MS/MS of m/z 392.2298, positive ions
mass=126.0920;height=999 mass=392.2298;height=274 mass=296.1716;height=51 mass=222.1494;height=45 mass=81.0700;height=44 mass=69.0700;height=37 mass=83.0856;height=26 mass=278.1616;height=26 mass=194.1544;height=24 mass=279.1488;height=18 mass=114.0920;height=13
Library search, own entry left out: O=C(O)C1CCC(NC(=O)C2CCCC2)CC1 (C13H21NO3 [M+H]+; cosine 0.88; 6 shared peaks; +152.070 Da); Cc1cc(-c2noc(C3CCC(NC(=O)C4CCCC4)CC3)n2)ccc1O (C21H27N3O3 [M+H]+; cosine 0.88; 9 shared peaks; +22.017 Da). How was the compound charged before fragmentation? [M+H]+. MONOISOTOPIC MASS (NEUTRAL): 391.2220. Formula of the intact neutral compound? C19H29N5O4. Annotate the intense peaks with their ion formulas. 296.1716 C13H22N5O3+; 222.1494 C13H20NO2+; 126.0920 C7H12NO+; 81.0700 C6H9+; 69.0700 C5H9+. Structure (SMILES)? CC(C)(NC(=O)C1CCC(NC(=O)C2CCCC2)CC1)c1noc(C(N)=O)n1. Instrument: Bruker timsTOF Pro 2. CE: 20/40/60 eV combined. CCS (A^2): 194.1.
